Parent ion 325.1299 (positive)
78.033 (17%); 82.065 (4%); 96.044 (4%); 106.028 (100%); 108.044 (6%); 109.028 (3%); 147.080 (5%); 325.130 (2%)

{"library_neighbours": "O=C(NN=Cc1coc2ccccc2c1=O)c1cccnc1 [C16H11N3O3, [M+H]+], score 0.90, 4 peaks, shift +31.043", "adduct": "[M+H]+", "formula": "C17H16N4O3", "smiles": "O=C(c1cccnc1)N1CCC(c2nnc(-c3ccco3)o2)CC1", "instrument": "Orbitrap ID-X", "collision_energy": "NCE 45%"}
